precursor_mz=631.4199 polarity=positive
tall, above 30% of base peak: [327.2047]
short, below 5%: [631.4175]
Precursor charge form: [2M+Na]+. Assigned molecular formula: C18H28N2O2. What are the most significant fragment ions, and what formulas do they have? 327.2047 C18H28N2NaO2+. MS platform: Bruker timsTOF Pro 2. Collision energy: 20 eV. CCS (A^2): 253.5.
